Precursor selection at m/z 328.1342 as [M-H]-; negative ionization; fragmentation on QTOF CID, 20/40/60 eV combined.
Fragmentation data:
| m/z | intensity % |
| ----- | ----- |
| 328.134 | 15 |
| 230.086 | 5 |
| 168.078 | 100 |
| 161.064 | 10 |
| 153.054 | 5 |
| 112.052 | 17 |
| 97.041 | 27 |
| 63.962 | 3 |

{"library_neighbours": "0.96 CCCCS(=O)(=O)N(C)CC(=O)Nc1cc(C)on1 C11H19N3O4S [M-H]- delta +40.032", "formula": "C14H23N3O4S", "smiles": "Cc1cc(NC(=O)CN(C)S(=O)(=O)CC2CCCCC2)no1"}
